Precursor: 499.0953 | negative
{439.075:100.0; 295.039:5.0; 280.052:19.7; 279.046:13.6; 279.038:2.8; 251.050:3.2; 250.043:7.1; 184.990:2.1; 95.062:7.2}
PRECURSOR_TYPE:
[M+HCOO]-
Possible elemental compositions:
C18H22N4O6S2 (-2.2 ppm), C18H17ClF6N4O (-5.3 ppm), C23H25Cl2FO2S (+7.6 ppm); 362 CHNOPSFCl formulas within 10 ppm
MolecularFormula:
C18H22N4O6S2
Elemental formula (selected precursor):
C19H23N4O8S2-
Q: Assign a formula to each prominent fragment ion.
439.075 C17H19N4O6S2-; 95.062 C5H7N2-
Resolved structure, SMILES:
COc1cc(OC)c(S(=O)(=O)n2nc(C)cc2C)cc1S(=O)(=O)n1nc(C)cc1C
Instrument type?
Bruker timsTOF Pro 2
Collision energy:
20/40/60 eV combined
CCS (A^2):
287.5
